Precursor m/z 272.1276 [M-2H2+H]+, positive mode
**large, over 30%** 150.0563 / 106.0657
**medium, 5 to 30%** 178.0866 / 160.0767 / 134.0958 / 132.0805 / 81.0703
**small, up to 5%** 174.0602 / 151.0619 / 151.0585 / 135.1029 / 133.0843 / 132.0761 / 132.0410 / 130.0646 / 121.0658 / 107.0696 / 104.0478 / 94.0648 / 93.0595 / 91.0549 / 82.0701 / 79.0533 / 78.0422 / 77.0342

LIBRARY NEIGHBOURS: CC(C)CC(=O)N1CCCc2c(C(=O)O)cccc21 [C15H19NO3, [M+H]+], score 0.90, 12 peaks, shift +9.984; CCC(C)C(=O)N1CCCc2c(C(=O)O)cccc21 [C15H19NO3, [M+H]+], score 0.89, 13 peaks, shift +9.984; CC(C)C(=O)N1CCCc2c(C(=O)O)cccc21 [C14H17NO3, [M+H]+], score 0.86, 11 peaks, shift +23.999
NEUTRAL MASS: 275.1521
FORMULA: C16H21NO3
GROUPS: carboxylic acid; amide; benzene ring
SMILES: CC(C)CCC(=O)N1CCCc2c(C(=O)O)cccc21
INSTRUMENT: Bruker timsTOF Pro 2
COLLISION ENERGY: 40 eV
CCS: 166.8
